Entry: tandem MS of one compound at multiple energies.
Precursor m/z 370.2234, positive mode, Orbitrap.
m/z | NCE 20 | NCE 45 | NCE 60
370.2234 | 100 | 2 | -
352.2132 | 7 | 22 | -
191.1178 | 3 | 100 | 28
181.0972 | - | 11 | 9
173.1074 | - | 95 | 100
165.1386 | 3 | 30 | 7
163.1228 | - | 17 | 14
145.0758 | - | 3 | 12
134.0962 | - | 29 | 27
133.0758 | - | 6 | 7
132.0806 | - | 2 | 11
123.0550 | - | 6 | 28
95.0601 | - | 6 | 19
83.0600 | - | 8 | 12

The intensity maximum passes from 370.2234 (C20H28N5O2+) at low energy to 173.1074 (C11H13N2+) at high energy.
Question: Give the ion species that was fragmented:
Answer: [M+H]+
Question: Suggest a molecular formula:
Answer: C20H27N5O2
Question: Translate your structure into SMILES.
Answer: Cn1cc(C(=O)Nc2ccc(N3CCOCC3)cn2)c(C2CCCCC2)n1
